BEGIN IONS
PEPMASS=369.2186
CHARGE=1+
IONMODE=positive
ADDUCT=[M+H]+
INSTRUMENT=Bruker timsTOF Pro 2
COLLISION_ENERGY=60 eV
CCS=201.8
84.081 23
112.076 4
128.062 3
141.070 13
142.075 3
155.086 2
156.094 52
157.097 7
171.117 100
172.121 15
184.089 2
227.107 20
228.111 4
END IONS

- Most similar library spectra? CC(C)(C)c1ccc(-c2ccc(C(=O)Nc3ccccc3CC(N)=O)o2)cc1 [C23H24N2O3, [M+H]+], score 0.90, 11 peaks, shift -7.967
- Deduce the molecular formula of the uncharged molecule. C22H28N2O3
- For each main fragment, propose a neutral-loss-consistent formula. 227.107 C15H15O2+, 171.117 C13H15+, 156.094 C12H12+, 112.076 C6H10NO+, 84.081 C5H10N+
- What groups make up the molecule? amide, benzene ring, piperidine, furan
- Can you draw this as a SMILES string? CNC(=O)C1CCCN(C(=O)c2ccc(-c3ccc(C(C)(C)C)cc3)o2)C1
- Identified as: 1-[5-(4-tert-butylphenyl)furan-2-carbonyl]-N-methylpiperidine-3-carboxamide
